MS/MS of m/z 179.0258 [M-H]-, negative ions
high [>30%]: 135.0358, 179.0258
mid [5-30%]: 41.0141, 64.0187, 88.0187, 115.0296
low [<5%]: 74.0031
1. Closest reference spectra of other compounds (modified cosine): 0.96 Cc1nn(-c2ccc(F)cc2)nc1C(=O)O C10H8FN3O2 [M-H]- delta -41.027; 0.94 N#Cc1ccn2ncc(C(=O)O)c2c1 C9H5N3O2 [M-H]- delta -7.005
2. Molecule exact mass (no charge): 180.0335
3. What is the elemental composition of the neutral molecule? C8H5FN2O2
4. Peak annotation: 135.0358 C7H4FN2-, 115.0296 C7H3N2-
5. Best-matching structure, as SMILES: O=C(O)c1cc(F)cc2[nH]cnc12
6. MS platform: Orbitrap ID-X
7. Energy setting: NCE 20/30/60 merged
